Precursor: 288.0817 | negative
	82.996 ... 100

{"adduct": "[M-H]-", "neutral_mass": "289.0885", "candidate_formulas": "C14H15N3O2S (+1.7 ppm), C9H10F3N7O (-3.2 ppm), C9H16ClN7S (+4.6 ppm), C7H15F3N5O2P (-8.9 ppm); 41 CHNOPSFCl formulas within 10 ppm", "formula": "C14H15N3O2S", "fragments": "82.996 C4H3S-", "groups": "amide; pyridine; morpholine; thiophene", "smiles": "O=C(Nc1ccc(N2CCOCC2)nc1)c1cccs1", "instrument": "Bruker timsTOF Pro 2", "collision_energy": "60 eV", "ccs": "172.3"}
